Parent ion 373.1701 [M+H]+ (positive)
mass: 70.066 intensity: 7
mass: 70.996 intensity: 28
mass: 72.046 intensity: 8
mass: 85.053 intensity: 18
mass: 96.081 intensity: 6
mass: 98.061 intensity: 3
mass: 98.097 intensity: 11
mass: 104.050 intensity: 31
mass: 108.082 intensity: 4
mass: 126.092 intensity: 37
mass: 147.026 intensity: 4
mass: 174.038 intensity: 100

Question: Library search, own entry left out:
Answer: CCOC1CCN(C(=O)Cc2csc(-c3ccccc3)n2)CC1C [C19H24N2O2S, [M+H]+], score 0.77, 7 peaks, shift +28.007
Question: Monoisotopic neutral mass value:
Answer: 372.1620
Question: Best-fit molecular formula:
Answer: C19H24N4O2S
Question: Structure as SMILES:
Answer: CN(C(=O)NCc1csc(-c2ccccc2)n1)C1CCN2CCOC1C2
Question: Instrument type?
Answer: Bruker timsTOF Pro 2
Question: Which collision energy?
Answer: 60 eV
Question: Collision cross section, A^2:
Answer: 196.9
